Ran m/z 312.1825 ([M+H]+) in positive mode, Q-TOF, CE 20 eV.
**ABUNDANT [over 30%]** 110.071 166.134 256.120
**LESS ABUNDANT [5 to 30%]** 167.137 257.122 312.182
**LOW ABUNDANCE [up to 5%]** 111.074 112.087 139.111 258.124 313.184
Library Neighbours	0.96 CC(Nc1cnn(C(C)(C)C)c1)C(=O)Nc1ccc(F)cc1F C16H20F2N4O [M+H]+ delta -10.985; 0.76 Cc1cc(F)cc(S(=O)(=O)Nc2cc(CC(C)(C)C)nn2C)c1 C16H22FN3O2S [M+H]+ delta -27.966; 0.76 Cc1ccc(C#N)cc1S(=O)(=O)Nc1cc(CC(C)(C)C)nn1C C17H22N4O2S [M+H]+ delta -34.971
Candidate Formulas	C17H21N5O (+2.0 ppm), C12H21F4N5 (+6.2 ppm), C16H25NO5 (+6.3 ppm), C10H26N5O4P (+9.6 ppm), C15H31Cl2NO (-9.8 ppm); 21 CHNOPSFCl formulas within 10 ppm
Formula	C17H21N5O
Fragments	256.120 C13H14N5O+; 166.134 C9H16N3+; 110.071 C5H8N3+
Name	2-[(1-tert-butyl-1H-pyrazol-4-yl)amino]-N-(3-cyanophenyl)propanamide
Smiles	CC(Nc1cnn(C(C)(C)C)c1)C(=O)Nc1cccc(C#N)c1
